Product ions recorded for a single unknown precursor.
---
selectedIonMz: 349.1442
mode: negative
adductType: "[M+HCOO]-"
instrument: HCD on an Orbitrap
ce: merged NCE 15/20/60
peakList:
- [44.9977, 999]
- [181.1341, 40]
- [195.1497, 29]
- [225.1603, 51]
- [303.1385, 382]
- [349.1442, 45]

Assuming [M+HCOO]-, subtracting the adduct gives 349.1442 - 44.9982 = 304.1460 Da for the neutral.
Note: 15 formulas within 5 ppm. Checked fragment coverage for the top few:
C13H24N2O4S +1.0 ppm, 100%
C14H20N6S -3.3 ppm, 100%
C15H26Cl2N2 -4.3 ppm, 100%
The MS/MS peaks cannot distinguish C13H24N2O4S from C14H20N6S. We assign C13H24N2O4S (+1.0 ppm error, RDBE 3).
Assigned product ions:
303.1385 C13H23N2O4S-, loss of formic acid from the adduct (CH2O2)
225.1603 C12H21N2O2-, loss of C2H4O4S
181.1341 C10H17N2O-, loss of C4H8O5S
Fragment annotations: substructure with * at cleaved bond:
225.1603 *N1CCCC(NC(=O)C2CCOC(C)C2)C1
The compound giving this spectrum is N-(1-methanesulfonylpiperidin-3-yl)-2-methyloxane-4-carboxamide, C13H24N2O4S, SMILES CC1CC(C(=O)NC2CCCN(S(C)(=O)=O)C2)CCO1.
